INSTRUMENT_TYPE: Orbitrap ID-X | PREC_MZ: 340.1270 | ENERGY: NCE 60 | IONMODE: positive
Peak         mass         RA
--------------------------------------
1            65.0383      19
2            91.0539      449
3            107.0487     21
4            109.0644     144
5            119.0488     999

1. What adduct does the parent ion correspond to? [M+H]+
2. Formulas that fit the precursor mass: C17H20F2NO2P (-0.7 ppm), C16H16F3N3O2 (+0.8 ppm), C9H16F3N9S (-1.2 ppm), C18H20ClF2NO (-1.3 ppm), C13H26ClN3OS2 (-2.5 ppm); 33 CHNOPSFCl formulas within 5 ppm
3. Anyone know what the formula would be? C16H16F3N3O2
4. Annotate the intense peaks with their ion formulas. 119.0488 C8H7O+; 91.0539 C7H7+
5. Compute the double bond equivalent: 9
6. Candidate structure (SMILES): Cc1ccccc1C(=O)N1CCCC(c2nnc(C(F)(F)F)o2)C1
